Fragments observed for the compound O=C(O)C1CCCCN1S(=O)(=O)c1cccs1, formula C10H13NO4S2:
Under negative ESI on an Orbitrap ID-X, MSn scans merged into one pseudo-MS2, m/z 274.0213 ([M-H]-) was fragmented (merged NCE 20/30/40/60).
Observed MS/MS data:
high, over 30%: [82.9958 [C4H3S-]; 146.9574 [C4H3O2S2-]]
mid, 5 to 30%: [56.9802; 274.0206 [C10H12NO4S2-]]
